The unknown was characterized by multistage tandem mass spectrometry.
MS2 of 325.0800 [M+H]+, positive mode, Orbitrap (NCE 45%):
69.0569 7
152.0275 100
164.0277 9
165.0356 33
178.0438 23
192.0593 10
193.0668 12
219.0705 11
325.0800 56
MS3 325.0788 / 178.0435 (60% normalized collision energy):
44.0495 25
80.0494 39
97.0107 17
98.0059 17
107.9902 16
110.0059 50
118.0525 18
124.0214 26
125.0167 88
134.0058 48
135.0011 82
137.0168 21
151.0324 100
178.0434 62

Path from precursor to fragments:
C13H17N4O2S2+, minus C5H9NO2S gives C8H8N3S+
{"formula": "C13H16N4O2S2", "smiles": "O=S(=O)(C1CC1)N1CCN(c2ncnc3sccc23)CC1"}
